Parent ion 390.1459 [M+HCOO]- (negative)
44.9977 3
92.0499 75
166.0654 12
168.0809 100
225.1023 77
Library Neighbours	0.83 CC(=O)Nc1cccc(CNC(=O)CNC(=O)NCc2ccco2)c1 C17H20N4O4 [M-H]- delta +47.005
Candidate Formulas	C21H19N3O2 (-0.1 ppm), C13H29ClFN3S2 (+0.4 ppm), C11H17F2N9O2 (+1.1 ppm); 30 CHNOPSFCl formulas within 5 ppm
Formula	C21H19N3O2
Fragments	225.1023 C14H13N2O-, 166.0654 C12H8N-, 92.0499 C6H6N-
Rdbe	14
Name	3-[(anilinocarbonyl)amino]-N-methyl-N-phenylbenzamide
Smiles	CN(C(=O)c1cccc(NC(=O)Nc2ccccc2)c1)c1ccccc1
Instrument	Orbitrap ID-X
Collision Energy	60% (normalized)
